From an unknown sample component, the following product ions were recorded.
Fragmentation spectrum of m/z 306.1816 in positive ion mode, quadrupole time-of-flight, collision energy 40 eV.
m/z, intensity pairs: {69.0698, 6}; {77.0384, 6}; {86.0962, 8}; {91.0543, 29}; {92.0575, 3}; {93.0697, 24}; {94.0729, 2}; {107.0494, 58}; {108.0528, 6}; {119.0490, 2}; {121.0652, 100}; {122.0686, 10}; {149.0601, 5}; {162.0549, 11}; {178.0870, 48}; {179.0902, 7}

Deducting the [M+H]+ adduct from the precursor gives 306.1816 - 1.0073 = 305.1743 Da.
Even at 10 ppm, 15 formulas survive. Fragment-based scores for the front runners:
C9H23N9OS -1.0 ppm, 92%
C16H23N3O3 +1.3 ppm, 97%
C9H20FN9O2 +6.3 ppm, 92%
Taking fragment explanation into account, C16H23N3O3 ranks highest (+1.3 ppm; RDBE 7).
Peak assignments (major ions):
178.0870 C10H12NO2+, loss of C6H12N2O
162.0549 C9H8NO2+, loss of C7H16N2O
121.0652 C8H9O+, loss of C8H15N3O2
107.0494 C7H7O+, loss of C9H17N3O2
93.0697 C7H9+, loss of C9H15N3O3
91.0543 C7H7+, loss of C9H17N3O3; benzyl/tropylium
86.0962 C5H12N+, loss of C11H12N2O3
77.0384 C6H5+, loss of C10H19N3O3; phenyl
69.0698 C5H9+, loss of C11H15N3O3
Which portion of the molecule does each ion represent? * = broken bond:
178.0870 *Cc1cccc(OCC(=O)NC)c1
162.0549 *c1cccc(OCC(=O)NC)c1
121.0652 *COc1cccc(C*)c1
93.0697 *Cc1cccc(*)c1
Compound: CNC(=O)COc1cccc(CNC(=O)NCC2CC2C)c1; Formula: C16H23N3O3
